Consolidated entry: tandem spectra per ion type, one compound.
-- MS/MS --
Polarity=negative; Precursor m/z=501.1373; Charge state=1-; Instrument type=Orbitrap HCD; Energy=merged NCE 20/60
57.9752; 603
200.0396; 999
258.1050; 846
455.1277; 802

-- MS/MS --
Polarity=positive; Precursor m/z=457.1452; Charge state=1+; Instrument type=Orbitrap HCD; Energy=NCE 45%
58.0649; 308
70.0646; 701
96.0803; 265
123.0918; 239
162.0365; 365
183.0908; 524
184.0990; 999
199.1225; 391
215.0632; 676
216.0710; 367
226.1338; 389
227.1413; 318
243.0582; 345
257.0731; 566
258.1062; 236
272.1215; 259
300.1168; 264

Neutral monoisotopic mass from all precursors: 456.1391 from 501.1373 as [M+HCOO]-; 456.1379 from 457.1452 as [M+H]+.
{"formula": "C23H25ClN4O2S", "fragments": "from the [M+HCOO]- precursor, 57.9752 CNS-", "smiles": "COc1ccc(NC(=O)CSC2=NC3(CCN(C)CC3)N=C2c2ccccc2)cc1Cl"}
